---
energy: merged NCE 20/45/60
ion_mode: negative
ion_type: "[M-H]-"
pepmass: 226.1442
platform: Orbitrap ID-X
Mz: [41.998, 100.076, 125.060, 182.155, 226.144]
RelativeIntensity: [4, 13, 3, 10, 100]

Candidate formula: C12H21NO3. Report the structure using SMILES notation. CC(C)(C)C(=O)NC1CCC(C(=O)O)CC1.
